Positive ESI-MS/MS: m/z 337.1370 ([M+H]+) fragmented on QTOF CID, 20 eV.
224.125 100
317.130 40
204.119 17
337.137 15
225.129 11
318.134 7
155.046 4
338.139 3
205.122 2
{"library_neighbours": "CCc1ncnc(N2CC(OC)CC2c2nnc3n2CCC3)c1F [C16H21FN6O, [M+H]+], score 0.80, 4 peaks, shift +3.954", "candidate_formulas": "C15H23F2O4P (-1.4 ppm), C17H18F2N2O3 (+3.5 ppm), C22H21ClO (+4.9 ppm), C9H22F2N4O5S (+5.4 ppm), C11H19F2N6O2P (+6.6 ppm); 63 CHNOPSFCl formulas within 10 ppm", "formula": "C17H18F2N2O3", "fragments": "317.130 C17H18FN2O3+; 224.125 C13H16F2N+; 155.046 C6H7N2O3+", "smiles": "O=C(O)c1coc(CN2CCC(C(F)c3ccccc3F)CC2)n1"}
